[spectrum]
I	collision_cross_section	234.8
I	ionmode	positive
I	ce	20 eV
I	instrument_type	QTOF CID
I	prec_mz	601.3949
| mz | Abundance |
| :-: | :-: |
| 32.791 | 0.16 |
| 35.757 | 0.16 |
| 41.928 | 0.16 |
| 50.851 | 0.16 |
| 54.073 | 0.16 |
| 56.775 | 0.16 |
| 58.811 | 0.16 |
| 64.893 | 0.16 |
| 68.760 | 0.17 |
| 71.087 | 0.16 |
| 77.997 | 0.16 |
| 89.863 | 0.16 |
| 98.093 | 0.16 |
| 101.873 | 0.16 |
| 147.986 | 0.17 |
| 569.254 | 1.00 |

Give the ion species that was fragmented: [2M+Na]+. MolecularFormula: C18H27NO2. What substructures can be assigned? amide; methoxy; benzene ring. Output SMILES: COC1CCCCC1NC(=O)CCc1ccc(C)cc1C.
